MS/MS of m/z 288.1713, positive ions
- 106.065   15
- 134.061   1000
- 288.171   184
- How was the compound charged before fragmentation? [M+H]+
- MolecularFormula: C16H21N3O2
- Determine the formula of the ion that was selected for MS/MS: C16H22N3O2+
- Write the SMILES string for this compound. O=C1CN(C(=O)CCc2ccccn2)C2CCCCC2N1
- So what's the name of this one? 4-[3-(pyridin-2-yl)propanoyl]-decahydroquinoxalin-2-one
- Instrument: Bruker timsTOF Pro 2
- CE: 20 eV
- Collision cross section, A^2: 171.8
